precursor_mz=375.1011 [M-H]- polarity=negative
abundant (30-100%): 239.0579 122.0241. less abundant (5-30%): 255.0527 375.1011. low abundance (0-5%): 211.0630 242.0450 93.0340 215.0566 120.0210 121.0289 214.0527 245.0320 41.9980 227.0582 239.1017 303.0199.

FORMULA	C18H20N2O5S
FRAGMENTS	239.0579 C14H9NO3-, 122.0241 C6H4NO2-, 93.0340 C6H5O-
SMILES	CCN(CC)S(=O)(=O)c1ccc(NC(=O)c2ccc3c(c2)OCO3)cc1
INSTRUMENT	Orbitrap ID-X
COLLISION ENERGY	NCE 45%
